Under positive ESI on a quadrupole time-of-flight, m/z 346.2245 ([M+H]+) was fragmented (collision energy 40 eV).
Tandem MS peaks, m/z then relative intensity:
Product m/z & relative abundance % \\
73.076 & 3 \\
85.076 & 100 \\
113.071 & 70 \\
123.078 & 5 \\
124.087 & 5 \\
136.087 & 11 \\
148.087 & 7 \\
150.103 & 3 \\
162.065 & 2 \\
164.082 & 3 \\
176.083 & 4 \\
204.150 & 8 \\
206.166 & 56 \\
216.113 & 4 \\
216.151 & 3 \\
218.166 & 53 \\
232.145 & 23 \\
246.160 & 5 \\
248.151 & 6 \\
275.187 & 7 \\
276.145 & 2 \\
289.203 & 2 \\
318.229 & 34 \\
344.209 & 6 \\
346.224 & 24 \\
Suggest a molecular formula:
C18H27N5O2
Resolved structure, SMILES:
Cc1cc(NC(=O)CN2CCNC(=O)C2)cnc1N1CCCCC1C
